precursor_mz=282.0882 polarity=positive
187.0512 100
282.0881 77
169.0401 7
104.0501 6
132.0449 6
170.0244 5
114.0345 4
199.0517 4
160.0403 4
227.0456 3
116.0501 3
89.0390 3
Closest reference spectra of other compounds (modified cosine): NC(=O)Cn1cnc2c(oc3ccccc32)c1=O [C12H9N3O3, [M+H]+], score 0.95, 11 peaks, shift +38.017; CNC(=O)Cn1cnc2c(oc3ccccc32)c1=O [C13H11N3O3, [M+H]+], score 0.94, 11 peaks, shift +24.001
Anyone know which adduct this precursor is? [M+H]+
Elemental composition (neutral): C15H11N3O3
Predicted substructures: amide; benzene ring; furan; pyrimidine; alkyne
Predicted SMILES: C#CCNC(=O)Cn1cnc2c(oc3ccccc32)c1=O
Instrument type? Bruker timsTOF Pro 2
Collision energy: 20/40/60 eV combined
CCS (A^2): 166.4
